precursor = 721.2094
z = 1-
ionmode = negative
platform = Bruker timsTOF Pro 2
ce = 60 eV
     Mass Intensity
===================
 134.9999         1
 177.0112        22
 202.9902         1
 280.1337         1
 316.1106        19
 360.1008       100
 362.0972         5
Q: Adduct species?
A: [2M-H]-
Q: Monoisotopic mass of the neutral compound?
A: 361.1081
Q: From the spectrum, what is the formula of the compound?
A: C19H20ClNO4
Q: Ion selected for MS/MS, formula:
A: C38H39Cl2N2O8-
Q: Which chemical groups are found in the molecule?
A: carboxylic acid; amide; benzene ring; piperidine; furan; aryl chloride
Q: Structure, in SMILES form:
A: O=C(O)CCC1CCCN(C(=O)c2ccc(-c3ccccc3Cl)o2)C1
